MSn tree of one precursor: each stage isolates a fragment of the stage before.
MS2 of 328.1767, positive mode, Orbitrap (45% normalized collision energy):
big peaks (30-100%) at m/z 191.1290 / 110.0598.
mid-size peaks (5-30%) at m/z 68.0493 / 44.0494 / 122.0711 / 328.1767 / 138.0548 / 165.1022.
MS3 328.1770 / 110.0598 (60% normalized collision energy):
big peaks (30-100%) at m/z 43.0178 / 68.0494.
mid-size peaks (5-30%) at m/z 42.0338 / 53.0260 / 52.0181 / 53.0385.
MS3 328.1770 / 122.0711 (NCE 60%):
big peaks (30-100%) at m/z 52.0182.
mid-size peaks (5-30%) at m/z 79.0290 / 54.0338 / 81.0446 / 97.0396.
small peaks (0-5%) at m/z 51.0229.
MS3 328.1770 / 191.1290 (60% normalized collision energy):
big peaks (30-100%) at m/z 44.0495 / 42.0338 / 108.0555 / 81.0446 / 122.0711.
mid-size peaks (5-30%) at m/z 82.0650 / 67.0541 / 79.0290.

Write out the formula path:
C17H22N5O2+, minus C11H14N4O gives C6H8NO+
C17H22N5O2+, minus C11H14N2O2 gives C6H8N3+
C17H22N5O2+, minus C7H7NO2 gives C10H15N4+
{"adduct": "[M+H]+", "formula": "C17H21N5O2", "smiles": "Cc1noc(C)c1CC(=O)N1CC2CN(c3cnccn3)CC2C1"}
